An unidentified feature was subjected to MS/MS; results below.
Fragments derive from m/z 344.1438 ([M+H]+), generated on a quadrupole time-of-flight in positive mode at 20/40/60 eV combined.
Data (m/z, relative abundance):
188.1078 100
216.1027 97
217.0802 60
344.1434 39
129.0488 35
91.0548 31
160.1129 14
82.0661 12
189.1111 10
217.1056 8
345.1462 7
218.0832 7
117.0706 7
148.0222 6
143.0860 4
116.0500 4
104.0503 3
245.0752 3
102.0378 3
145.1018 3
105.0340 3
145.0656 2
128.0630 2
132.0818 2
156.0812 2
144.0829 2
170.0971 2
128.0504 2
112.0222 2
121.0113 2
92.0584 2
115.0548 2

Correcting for [M+H]+, the parent compound comes out at 344.1438 - 1.0073 = 343.1365 Da.
Mass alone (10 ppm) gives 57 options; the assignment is C18H21N3O2S, error +3.1 ppm, RDBE 10.
Candidate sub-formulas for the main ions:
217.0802 C12H13N2S+, loss of C6H9NO2
216.1027 C13H14NO2+, loss of C5H8N2S
188.1078 C12H14NO+, loss of C6H8N2OS
160.1129 C11H14N+, loss of C7H8N2O2S
129.0488 C5H9N2S+, loss of C13H13NO2
91.0548 C7H7+, loss of C11H15N3O2S; benzyl/tropylium
82.0661 C5H8N+, loss of C13H14N2O2S
Parts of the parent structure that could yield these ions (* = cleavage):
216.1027 *C(=O)C(c1ccccc1)N1CCCCC1=O
188.1078 *C(c1ccccc1)N1CCCCC1=O
129.0488 *Nc1scnc1CC
91.0548 *C(*)c1ccccc1
Match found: C18H21N3O2S / CCc1ncsc1NC(=O)C(c1ccccc1)N1CCCCC1=O
